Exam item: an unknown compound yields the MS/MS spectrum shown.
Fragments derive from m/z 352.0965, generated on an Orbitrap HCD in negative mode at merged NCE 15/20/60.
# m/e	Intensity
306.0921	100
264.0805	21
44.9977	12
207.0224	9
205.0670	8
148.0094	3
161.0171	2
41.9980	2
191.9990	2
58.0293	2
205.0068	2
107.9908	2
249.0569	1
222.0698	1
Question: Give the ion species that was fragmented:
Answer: [M+HCOO]-
Question: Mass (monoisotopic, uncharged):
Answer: 307.0991
Question: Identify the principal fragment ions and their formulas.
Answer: 264.0805 C12H14N3O2S-, 207.0224 C9H7N2O2S-, 44.9977 CHO2-
Question: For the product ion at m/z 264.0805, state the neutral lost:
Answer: C3H4O3
Question: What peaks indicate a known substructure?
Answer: 41.9980 = cyanate
Question: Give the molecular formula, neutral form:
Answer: C14H17N3O3S
Question: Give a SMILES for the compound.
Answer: N(CCCNC(C)=O)c1ncc(C(=O)OC)c2sccc12
